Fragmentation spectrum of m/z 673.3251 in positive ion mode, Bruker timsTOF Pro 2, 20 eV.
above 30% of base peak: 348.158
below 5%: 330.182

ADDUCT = [2M+Na]+
FORMULA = C20H23NO3
